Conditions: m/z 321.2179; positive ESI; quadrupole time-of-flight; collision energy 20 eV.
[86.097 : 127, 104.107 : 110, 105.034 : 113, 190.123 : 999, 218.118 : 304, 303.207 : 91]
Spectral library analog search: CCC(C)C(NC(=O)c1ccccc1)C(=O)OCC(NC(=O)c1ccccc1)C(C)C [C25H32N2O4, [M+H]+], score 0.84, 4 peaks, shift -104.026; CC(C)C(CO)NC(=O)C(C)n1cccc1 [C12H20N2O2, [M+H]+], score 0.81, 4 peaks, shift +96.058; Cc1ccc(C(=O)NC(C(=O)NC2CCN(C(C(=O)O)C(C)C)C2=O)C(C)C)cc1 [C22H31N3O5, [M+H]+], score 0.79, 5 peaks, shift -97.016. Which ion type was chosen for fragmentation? [M+H]+. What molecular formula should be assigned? C18H28N2O3. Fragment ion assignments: 218.118 C13H16NO2+, 190.123 C12H16NO+, 86.097 C5H12N+. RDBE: 6. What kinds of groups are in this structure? amide; alcohol; benzene ring. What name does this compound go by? N-(2-hydroxy-2-methylbutyl)-3-methyl-2-(phenylformamido)pentanamide. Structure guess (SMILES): CCC(C)C(NC(=O)c1ccccc1)C(=O)NCC(C)(O)CC.
